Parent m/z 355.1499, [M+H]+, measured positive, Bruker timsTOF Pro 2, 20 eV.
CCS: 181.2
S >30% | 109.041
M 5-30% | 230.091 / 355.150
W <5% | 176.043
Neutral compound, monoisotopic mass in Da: 354.1416. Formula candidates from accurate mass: C12H18F4N6O2 (-0.3 ppm), C15H17F3N6O (+2.9 ppm), C11H23ClF4N4O2 (-5.5 ppm), C9H22ClF3N6O3 (+9.1 ppm), C17H20F2N2O4 (+9.9 ppm); 75 CHNOPSFCl formulas within 10 ppm. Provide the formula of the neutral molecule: C15H17F3N6O. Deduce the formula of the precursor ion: C15H18F3N6O+. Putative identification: 1-methyl-N-{1-[4-(trifluoromethyl)pyrimidin-2-yl]piperidin-4-yl}-1H-pyrazole-4-carboxamide. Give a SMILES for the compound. Cn1cc(C(=O)NC2CCN(c3nccc(C(F)(F)F)n3)CC2)cn1.
